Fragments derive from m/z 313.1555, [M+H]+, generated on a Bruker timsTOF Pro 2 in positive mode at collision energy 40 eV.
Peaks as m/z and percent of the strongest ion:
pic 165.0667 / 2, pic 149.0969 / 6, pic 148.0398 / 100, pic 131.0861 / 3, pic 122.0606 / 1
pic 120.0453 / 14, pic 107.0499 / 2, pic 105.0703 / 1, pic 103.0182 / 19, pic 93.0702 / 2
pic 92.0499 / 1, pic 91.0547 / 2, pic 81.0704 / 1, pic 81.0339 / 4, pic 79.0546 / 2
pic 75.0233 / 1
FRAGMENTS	149.0969 C10H13O+, 148.0398 C8H6NO2+, 120.0453 C7H6NO+, 103.0182 C7H3O+, 81.0339 C5H5O+
FORMULA	C18H20N2O3
RDBE	10
SMILES	CC1CCN(C(=O)c2ccc(C(N)=O)cc2)C(c2ccco2)C1
